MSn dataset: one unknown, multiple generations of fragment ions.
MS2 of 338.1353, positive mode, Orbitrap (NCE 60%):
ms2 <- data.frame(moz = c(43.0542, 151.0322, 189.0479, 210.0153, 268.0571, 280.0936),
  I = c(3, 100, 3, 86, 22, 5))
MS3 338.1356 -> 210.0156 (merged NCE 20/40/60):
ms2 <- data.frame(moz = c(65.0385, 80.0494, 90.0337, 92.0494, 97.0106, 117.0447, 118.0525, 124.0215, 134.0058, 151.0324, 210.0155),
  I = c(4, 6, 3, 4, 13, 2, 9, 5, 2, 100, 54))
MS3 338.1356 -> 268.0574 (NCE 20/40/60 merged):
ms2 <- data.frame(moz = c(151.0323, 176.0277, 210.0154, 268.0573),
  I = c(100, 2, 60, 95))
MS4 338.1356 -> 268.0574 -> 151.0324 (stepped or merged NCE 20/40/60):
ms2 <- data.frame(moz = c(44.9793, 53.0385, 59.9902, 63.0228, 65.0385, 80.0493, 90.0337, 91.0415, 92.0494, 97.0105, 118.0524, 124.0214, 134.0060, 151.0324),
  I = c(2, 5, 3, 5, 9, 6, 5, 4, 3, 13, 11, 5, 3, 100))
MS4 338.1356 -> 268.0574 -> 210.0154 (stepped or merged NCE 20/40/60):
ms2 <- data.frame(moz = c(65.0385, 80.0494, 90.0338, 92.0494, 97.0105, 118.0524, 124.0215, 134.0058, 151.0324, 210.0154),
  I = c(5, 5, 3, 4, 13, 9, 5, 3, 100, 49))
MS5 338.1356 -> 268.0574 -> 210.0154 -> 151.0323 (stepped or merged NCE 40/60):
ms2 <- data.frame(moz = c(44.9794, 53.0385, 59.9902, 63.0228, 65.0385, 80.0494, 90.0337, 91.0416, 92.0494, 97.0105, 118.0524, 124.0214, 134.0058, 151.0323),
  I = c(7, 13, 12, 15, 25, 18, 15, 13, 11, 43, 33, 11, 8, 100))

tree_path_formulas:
C16H24N3OS2+ -(C8H16O)-> C8H8N3S2+
C16H24N3OS2+ -(C5H10)-> C11H14N3OS2+ -(C3H6O)-> C8H8N3S2+ -(CHNS)-> C7H7N2S+
Adduct: [M+H]+
Formula: C16H23N3OS2
Smiles: CC(C)CCSc1nc(N)c2c3c(sc2n1)COC(C)(C)C3
